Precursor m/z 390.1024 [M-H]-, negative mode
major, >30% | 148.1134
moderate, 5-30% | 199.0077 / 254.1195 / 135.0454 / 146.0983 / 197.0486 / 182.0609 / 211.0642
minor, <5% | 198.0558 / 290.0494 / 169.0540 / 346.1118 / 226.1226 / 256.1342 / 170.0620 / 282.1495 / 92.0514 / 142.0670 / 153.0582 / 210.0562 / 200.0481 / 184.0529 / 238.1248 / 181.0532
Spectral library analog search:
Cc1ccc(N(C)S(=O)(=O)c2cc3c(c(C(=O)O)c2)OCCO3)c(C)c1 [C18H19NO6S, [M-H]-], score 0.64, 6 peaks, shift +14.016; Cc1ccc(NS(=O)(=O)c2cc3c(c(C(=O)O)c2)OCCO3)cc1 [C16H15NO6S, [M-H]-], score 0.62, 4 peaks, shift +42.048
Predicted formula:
C19H21NO6S
m/z 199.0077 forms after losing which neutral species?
C11H13NO2
Predicted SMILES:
CCCCN(c1ccccc1C(=O)O)S(=O)(=O)c1ccc2c(c1)OCCO2
Instrument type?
Bruker timsTOF Pro 2
CE:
40 eV
CCS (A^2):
184.8
